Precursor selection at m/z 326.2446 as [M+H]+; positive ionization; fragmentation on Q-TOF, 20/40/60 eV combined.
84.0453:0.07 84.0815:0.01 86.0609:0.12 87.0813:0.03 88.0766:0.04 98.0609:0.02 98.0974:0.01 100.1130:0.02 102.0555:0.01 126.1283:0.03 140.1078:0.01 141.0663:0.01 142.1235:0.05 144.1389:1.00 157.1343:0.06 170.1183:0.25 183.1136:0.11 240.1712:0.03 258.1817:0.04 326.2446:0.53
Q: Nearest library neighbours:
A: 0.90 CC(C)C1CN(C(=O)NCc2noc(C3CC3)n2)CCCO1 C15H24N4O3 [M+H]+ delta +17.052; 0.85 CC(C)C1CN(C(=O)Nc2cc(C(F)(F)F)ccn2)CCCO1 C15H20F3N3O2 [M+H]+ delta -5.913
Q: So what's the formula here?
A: C17H31N3O3
Q: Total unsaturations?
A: 4
Q: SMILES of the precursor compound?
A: CCCN1CC(CNC(=O)N2CCCOC(C(C)C)C2)CC1=O
